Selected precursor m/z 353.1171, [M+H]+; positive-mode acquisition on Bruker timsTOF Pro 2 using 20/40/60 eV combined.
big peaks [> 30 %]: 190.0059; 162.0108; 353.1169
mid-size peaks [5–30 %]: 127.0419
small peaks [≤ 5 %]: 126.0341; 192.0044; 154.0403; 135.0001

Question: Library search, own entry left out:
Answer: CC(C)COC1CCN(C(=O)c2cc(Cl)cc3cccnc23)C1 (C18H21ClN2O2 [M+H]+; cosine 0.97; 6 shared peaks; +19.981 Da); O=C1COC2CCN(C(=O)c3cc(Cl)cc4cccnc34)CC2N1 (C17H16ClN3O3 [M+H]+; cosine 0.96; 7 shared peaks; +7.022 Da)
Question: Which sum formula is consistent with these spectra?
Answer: C19H17ClN4O
Question: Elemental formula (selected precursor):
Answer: C19H18ClN4O+
Question: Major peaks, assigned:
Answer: 190.0059 C10H5ClNO+, 162.0108 C9H5ClN+, 127.0419 C9H5N+
Question: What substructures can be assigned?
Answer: amide; benzene ring; pyridine; piperidine; aryl chloride
Question: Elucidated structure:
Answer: O=C(c1cc(Cl)cc2cccnc12)N1CCC(c2cnccn2)CC1
Question: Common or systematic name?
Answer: 6-chloro-8-[4-(pyrazin-2-yl)piperidine-1-carbonyl]quinoline
